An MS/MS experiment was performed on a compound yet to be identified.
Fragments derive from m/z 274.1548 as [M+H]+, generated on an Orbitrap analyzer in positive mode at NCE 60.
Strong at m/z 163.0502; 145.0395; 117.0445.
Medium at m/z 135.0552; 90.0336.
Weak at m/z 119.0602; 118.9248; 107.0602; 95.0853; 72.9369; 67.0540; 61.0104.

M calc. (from [M+H]+): 274.1548 - 1.0073 = 273.1475 Da
Against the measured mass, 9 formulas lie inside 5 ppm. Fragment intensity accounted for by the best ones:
C15H19N3O2 -0.7 ppm, 97%
C7H21ClFN7O -1.8 ppm, 18%
C8H19N9S -3.3 ppm, 9%
C8H16FN9O +4.9 ppm, 11%
The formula C15H19N3O2 best accounts for the observed fragments, at -0.7 ppm and RDBE 8.
Diagnostic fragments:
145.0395 C8H5N2O+, loss of C7H15NO
117.0445 C7H5N2+, loss of C8H15NO2
90.0336 C6H4N+, loss of C9H16N2O2
Substructure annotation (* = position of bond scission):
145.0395 *C(=O)c1cc2cccnc2[nH]1
117.0445 *c1cc2cccnc2[nH]1
With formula C15H19N3O2, the structure that explains the spectrum is O=C(NCC(O)C1CCCC1)c1cc2cccnc2[nH]1.
